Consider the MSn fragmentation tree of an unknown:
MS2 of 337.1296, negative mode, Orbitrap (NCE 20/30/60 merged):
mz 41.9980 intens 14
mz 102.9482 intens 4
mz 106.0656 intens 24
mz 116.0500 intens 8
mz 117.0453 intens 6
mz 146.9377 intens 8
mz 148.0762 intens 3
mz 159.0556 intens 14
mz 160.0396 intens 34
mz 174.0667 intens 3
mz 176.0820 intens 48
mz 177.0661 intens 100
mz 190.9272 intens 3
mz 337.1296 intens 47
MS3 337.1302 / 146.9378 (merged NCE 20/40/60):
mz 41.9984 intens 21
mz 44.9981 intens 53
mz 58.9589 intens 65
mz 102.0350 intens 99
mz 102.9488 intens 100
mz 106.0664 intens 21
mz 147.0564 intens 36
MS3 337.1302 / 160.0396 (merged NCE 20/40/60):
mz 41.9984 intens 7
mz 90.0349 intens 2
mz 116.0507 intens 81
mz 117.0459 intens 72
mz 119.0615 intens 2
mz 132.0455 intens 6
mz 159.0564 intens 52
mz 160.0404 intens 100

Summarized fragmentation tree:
C18H17N4O3-, minus C9H11N3O gives C9H6NO2-
Adduct	[M-H]-
Formula	C18H18N4O3
Smiles	CC(=O)Nc1ccc(C=NNC(=O)CNC(=O)c2ccccc2)cc1
